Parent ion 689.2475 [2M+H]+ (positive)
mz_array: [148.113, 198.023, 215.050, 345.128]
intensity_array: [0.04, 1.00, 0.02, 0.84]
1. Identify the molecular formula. C18H20N2O3S
2. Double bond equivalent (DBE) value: 10
3. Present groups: amide; aniline nitrogen; sulfonamide; benzene ring
4. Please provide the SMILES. CS(=O)(=O)Nc1ccc(C(=O)NCC2(c3ccccc3)CC2)cc1
5. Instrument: Bruker timsTOF Pro 2
6. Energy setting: 20/40/60 eV combined
7. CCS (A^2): 253.0
